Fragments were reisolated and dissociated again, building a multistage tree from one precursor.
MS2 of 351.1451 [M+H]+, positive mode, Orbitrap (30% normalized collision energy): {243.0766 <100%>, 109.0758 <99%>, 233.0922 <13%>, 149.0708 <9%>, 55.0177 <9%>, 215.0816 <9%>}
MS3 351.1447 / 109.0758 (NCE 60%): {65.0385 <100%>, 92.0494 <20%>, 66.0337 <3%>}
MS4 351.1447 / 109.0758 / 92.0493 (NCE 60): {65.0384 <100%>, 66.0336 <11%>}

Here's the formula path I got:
C19H19N4O3+, minus C13H10N2O3 gives C6H9N2+, minus H3N gives C6H6N+
What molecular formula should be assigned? C19H18N4O3
Give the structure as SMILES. COc1ccc(-c2cc(=O)n(CC(=O)Nc3cccc(C)n3)cn2)cc1
